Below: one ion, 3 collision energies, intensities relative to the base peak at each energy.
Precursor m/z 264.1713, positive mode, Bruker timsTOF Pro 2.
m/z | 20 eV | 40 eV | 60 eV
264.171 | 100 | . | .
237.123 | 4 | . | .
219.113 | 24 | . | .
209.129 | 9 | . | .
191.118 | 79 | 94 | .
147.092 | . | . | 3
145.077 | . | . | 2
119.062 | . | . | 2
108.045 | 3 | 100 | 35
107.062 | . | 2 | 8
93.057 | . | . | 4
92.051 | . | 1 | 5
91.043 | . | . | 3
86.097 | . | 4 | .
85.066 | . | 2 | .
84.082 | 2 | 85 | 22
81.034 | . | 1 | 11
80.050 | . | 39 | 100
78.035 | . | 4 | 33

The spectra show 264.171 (C14H22N3O2+) as the strongest signal at low energy, with 80.050 (C5H6N+) taking its place at high energy.
ADDUCT: [M+H]+
FRAGMENTS: 219.113 C12H15N2O2+, 191.118 C11H15N2O+, 108.045 C6H6NO+, 84.082 C5H10N+, 81.034 C5H5O+, 80.050 C5H6N+, 78.035 C5H4N+
FORMULA: C14H21N3O2
SMILES: CCC(C)C(=O)NCc1ccc(C(=O)N(C)C)nc1
